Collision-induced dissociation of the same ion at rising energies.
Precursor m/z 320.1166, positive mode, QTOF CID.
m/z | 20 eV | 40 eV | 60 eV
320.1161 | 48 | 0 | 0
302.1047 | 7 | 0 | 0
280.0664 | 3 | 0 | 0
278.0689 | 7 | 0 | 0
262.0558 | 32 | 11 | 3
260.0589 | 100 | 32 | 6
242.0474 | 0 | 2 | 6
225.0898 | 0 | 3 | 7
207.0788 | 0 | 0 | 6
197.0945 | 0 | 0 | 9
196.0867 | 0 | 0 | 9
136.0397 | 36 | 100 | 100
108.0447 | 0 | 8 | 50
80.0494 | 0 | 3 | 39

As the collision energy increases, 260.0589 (C13H11ClN3O+) gives way to 136.0397 (C7H6NO2+) as the dominant ion.
1. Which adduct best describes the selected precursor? [M+H]+
2. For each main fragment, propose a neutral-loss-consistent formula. 260.0589 C13H11ClN3O+, 136.0397 C7H6NO2+, 108.0447 C6H6NO+, 80.0494 C5H6N+
3. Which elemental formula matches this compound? C16H18ClN3O2
4. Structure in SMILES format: c1cc(C)[nH]c(=O)c1C(=O)Nc1cccc(Cl)c1NC(C)C
